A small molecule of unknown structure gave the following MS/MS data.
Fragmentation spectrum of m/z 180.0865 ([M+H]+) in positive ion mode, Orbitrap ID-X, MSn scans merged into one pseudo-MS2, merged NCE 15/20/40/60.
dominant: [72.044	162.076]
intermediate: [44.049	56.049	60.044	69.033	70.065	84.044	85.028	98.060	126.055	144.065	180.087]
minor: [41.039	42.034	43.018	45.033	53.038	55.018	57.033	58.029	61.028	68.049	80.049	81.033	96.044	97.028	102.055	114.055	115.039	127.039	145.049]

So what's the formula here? C6H13NO5. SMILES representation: NC(C=O)C(O)C(O)C(O)CO. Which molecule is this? 2-Amino-2-deoxymannose.
